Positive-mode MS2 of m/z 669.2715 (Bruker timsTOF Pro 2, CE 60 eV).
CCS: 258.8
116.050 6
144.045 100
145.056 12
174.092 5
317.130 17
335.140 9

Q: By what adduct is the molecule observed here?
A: [2M+H]+
Q: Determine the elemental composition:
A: C20H18N2O3
Q: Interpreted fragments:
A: 335.140 C20H19N2O3+, 317.130 C20H17N2O2+, 174.092 C11H12NO+, 144.045 C9H6NO+, 116.050 C8H6N+
Q: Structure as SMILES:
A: N#CCc1cccc(C(=O)N2CC(C(=O)O)C(c3ccccc3)C2)c1
